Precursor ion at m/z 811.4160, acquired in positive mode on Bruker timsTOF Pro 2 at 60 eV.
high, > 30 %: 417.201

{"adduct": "[2M+Na]+", "neutral_mass": "394.2117", "formula": "C21H26N6O2"}
